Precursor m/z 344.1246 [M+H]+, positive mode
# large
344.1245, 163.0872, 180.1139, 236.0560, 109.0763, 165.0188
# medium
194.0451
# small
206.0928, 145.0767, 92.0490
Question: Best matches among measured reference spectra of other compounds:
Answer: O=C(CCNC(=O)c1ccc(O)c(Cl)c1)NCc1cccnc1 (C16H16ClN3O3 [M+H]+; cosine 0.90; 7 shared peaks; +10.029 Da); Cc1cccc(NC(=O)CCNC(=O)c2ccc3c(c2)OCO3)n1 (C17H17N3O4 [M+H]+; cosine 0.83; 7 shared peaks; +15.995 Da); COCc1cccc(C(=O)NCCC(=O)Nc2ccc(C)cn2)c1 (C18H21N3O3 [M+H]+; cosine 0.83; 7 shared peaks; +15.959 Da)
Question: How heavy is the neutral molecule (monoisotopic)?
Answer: 343.1168
Question: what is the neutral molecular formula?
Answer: C17H17N3O5
Question: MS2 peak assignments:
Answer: 236.0560 C11H10NO5+, 206.0928 C10H12N3O2+, 194.0451 C9H8NO4+, 180.1139 C9H14N3O+, 165.0188 C8H5O4+, 163.0872 C9H11N2O+, 109.0763 C6H9N2+
Question: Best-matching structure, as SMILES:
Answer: Cc1cccc(NC(=O)CCNC(=O)c2cc3c(cc2O)OCO3)n1
Question: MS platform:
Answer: Bruker timsTOF Pro 2
Question: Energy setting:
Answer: 20 eV
Question: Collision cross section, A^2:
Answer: 181.4
